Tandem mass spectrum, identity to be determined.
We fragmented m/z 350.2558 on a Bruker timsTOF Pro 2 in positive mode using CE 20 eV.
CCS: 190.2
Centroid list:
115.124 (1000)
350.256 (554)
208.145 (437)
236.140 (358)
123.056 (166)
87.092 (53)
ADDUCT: [M+H]+
FORMULA: C18H31N5O2
SMILES: CCn1cc(C(=O)NC(CC(C)C)C(=O)N2CCC(N(C)C)C2)cn1
